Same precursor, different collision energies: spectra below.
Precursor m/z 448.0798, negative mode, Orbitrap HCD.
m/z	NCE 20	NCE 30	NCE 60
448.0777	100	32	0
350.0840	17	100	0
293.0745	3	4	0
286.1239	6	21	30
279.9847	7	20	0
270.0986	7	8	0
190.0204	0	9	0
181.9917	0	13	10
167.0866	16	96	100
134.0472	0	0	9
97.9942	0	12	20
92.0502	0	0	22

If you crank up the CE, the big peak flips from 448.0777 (C23H18N3O3S2-) to 167.0866 (C13H11-).
1. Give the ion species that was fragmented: [M-H]-
2. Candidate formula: C23H19N3O3S2
3. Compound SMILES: O=C(Nc1ccc(S(=O)(=O)Nc2nccs2)cc1)C(c1ccccc1)c1ccccc1
